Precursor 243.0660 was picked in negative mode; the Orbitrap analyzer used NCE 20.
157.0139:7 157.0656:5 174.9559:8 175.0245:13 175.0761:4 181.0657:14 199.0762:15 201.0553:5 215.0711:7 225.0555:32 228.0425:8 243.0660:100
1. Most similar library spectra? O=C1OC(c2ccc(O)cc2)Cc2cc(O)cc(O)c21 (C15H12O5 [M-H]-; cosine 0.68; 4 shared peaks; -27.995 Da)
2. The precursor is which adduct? [M-H]-
3. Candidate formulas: C12H14F2OS (-0.3 ppm), C14H12O4 (-1.2 ppm), C6H14ClFN4O3 (-2.3 ppm), C9H13ClN4O2 (+2.3 ppm), C7H18ClN2O3P (-4.4 ppm); 11 CHNOPSFCl formulas within 5 ppm
4. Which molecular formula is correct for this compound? C14H12O4
5. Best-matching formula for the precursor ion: C14H11O4-
6. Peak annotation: 225.0555 C14H9O3-; 215.0711 C13H11O3-; 199.0762 C13H11O2-; 181.0657 C13H9O-
7. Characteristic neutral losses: H2O (water) to 225.0555; CO (carbon monoxide) to 215.0711
8. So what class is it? Phenylpropanoids and polyketides / Stilbenes
9. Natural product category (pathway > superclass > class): Shikimates and Phenylpropanoids; Stilbenoids
10. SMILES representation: Oc1cc(O)cc(C=Cc2c(O)cccc2O)c1
11. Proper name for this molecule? Gnetol
12. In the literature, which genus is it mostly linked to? Gnetum
